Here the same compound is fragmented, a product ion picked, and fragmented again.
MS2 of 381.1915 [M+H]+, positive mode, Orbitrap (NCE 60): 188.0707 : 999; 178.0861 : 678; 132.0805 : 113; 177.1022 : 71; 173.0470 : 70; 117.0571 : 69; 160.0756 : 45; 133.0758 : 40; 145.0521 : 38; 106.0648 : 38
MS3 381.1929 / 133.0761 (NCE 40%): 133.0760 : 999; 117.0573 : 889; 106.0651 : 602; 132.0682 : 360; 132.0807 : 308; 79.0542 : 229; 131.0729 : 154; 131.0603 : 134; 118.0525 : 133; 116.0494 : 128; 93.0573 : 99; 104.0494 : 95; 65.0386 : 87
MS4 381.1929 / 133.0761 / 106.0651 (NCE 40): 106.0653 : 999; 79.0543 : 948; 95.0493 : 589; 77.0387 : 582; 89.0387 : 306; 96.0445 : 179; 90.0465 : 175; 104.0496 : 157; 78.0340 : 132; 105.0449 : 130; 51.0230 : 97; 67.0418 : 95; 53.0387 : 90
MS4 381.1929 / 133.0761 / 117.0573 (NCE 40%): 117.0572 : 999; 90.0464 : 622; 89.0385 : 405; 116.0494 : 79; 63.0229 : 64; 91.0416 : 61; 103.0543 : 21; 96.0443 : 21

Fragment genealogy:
C21H25N4O3+, minus C13H16N2O3 gives C8H9N2+, minus CHN gives C7H8N+
C21H25N4O3+, minus C13H16N2O3 gives C8H9N2+, minus H2N gives C8H7N+
1. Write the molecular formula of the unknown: C21H24N4O3
2. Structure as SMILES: CC1(C)C(=O)Nc2cc(C(=O)NCc3cccc(N4CCOCC4)n3)ccc21
